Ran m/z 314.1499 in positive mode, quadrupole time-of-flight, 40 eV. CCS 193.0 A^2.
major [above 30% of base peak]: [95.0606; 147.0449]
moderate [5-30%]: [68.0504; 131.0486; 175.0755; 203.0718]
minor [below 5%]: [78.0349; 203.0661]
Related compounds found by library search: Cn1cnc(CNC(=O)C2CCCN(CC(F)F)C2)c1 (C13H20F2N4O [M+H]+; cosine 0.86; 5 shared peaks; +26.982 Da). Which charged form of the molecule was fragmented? [M+H]+. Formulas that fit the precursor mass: C17H19N3O3 (-0.1 ppm), C14H23ClF3NO (+1.9 ppm), C10H24N3O6P (+7.5 ppm); 35 CHNOPSFCl formulas within 10 ppm. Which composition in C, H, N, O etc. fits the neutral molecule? C17H19N3O3. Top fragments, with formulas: 203.0718 C12H11O3+, 175.0755 C11H11O2+, 147.0449 C9H7O2+, 131.0486 C9H7O+, 95.0606 C5H7N2+, 68.0504 C4H6N+. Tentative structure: CCOc1ccc2c(c1)C=C(C(=O)NC(C)c1cn[nH]c1)CO2. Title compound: 6-ethoxy-N-[1-(1H-pyrazol-4-yl)ethyl]-2H-chromene-3-carboxamide.
